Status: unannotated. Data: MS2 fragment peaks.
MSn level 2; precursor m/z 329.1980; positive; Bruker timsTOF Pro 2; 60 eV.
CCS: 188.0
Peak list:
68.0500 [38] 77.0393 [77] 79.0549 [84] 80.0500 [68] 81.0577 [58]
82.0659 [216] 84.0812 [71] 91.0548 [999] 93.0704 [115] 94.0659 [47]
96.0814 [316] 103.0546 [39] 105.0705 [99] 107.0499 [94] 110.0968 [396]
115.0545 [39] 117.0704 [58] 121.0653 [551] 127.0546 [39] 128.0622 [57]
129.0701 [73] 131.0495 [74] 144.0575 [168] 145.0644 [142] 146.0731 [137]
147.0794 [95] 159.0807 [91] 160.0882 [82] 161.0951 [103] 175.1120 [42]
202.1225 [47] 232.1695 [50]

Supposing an [M+H]+ ion, M works out to 329.1980 - 1.0073 = 328.1907 Da.
10 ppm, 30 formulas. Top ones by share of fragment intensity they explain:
C15H25FN4O3 -1.1 ppm, 89%
C18H24N4O2 +2.4 ppm, 100%
C13H25ClN8 +5.0 ppm, 90%
C11H21FN10O +7.1 ppm, 99%
Candidate C18H24N4O2 preferred (+2.4 ppm, RDBE 9); candidates such as C11H21FN10O achieve the same coverage only with more heteroatom kinds.
Assigned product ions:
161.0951 C11H13O+, loss of C7H12N4O
145.0644 C10H9O+, loss of C8H16N4O
121.0653 C8H9O+, loss of C10H16N4O
110.0968 C7H12N+, loss of C11H13N3O2
105.0705 C8H9+, loss of C10H16N4O2
96.0814 C6H10N+, loss of C12H15N3O2
93.0704 C7H9+, loss of C11H16N4O2
91.0548 C7H7+, loss of C11H18N4O2; benzyl/tropylium
82.0659 C5H8N+, loss of C13H17N3O2
Substructures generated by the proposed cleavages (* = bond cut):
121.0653 *Cc1ccccc1OC
96.0814 *CC1CCN(*)CC1
93.0704 *Cc1ccccc1*
91.0548 *Cc1ccccc1*
Output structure COc1ccccc1CC1CCN(C(=O)C(C)n2cncn2)CC1, formula C18H24N4O2.
